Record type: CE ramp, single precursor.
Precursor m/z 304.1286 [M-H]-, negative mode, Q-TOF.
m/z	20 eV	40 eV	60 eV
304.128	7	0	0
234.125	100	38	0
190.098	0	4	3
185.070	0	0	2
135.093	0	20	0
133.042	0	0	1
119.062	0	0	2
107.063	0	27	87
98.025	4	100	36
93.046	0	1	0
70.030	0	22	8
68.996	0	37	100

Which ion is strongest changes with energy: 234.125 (C12H16N3O2-) at the low end, 68.996 (CF3-) at the high end.
Determine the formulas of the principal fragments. 234.125 C12H16N3O2-, 135.093 C8H11N2-, 98.025 C4H4NO2-, 70.030 C3H4NO-, 68.996 CF3-. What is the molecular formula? C13H18F3N3O2. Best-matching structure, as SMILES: Cc1ncc(C(=O)NCC(C)(O)C(F)(F)F)c(C(C)C)n1.
